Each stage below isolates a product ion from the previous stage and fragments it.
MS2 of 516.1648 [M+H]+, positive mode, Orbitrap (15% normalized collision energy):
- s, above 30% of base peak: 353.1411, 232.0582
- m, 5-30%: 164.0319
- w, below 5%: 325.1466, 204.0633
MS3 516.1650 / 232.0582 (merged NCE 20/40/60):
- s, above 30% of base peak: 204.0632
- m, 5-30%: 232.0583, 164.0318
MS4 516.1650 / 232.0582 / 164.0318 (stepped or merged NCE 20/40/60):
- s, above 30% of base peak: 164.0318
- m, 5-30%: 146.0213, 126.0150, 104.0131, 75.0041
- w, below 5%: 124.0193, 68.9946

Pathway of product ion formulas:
C27H26ClF3N3O2+, minus C17H17ClN2 gives C10H9F3NO2+, minus C4H4O gives C6H5F3NO+
Formula: C27H25ClF3N3O2
Class: Stilbenes
Smiles: CC(NC(=O)C(C)(C)Oc1ccc(C(F)(F)F)cn1)C(Cc1ccc(Cl)cc1)c1cccc(C#N)c1
